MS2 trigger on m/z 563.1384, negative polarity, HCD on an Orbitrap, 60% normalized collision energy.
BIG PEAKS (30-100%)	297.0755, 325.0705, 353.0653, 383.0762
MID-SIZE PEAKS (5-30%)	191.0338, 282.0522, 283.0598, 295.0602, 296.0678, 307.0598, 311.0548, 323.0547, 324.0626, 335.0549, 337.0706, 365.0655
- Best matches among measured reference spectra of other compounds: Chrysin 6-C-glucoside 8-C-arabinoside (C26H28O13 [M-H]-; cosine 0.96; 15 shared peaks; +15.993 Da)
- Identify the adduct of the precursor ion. [M-H]-
- Calc. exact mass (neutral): 564.1479
- What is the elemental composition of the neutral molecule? C26H28O14
- Which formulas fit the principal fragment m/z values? 383.0762 C20H15O8-, 353.0653 C19H13O7-, 325.0705 C18H13O6-, 297.0755 C17H13O5-, 296.0678 C17H12O5-
- Molecule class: Flavonoid glycosides
- What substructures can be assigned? phenol, alcohol, benzene ring
- Can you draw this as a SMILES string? O=c1cc(-c2ccc(O)cc2)oc2c(C3OCC(O)C(O)C3O)c(O)c(C3OC(CO)C(O)C(O)C3O)c(O)c12
- Can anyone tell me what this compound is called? Vicenin 3
- Found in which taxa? Passiflora incarnata, Vitex polygama, among others
